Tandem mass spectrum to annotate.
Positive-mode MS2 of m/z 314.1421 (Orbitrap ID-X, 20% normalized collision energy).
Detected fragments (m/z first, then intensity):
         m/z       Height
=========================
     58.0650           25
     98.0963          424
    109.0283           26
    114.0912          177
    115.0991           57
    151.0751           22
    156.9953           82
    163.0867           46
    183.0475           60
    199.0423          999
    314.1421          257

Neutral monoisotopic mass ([M+H]+): 314.1421 - 1.0073 = 313.1348 Da
16 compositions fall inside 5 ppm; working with C15H23NO4S (+0.1 ppm; RDBE 5).
Here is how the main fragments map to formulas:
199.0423 C9H11O3S+, loss of C6H13NO
183.0475 C9H11O2S+, loss of C6H13NO2
156.9953 C6H5O3S+, loss of C9H19NO
114.0912 C6H12NO+, loss of C9H12O3S
98.0963 C6H12N+, loss of C9H12O4S
Fragment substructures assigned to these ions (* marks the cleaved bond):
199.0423 *S(=O)(=O)c1ccc(OCCC)cc1
156.9953 *Oc1ccc(S(*)(=O)=O)cc1
114.0912 *N1CC(C)OC(C)C1
We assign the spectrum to 2,6-dimethyl-4-[(4-propoxyphenyl)sulfonyl]morpholine, formula C15H23NO4S, SMILES CCCOc1ccc(S(=O)(=O)N2CC(C)OC(C)C2)cc1.
